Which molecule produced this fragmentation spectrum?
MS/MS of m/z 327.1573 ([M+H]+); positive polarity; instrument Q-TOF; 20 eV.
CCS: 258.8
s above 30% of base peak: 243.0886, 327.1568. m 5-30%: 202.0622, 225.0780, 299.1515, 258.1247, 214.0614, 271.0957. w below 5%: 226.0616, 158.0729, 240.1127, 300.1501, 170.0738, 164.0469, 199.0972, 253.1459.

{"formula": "C16H18N6O2", "smiles": "CCC(C)n1ncc2c(C(=O)O)cc(C=Cc3cn(C)nn3)nc21"}
